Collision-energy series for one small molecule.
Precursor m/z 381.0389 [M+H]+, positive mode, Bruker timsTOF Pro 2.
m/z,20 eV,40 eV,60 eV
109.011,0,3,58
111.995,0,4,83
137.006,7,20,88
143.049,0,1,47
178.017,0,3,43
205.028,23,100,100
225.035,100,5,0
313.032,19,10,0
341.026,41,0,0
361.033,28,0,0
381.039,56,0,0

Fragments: 361.033 C16H11ClFN4OS+, 341.026 C16H10ClN4OS+, 137.006 C7H5OS+, 111.995 C5H3ClN+
Formula: C16H11ClF2N4OS
Smiles: O=C(Nc1ccn(-c2ncccc2Cl)n1)c1ccccc1SC(F)F
